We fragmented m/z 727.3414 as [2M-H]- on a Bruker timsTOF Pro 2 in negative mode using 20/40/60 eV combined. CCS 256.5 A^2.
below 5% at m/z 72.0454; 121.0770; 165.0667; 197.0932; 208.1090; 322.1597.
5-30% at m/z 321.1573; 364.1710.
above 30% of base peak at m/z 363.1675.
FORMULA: C17H24N4O5
RDBE: 8
SMILES: CC(=O)N(CC(=O)O)CC1CN(C(=O)c2cc(C3CC3)n(C)n2)CCO1
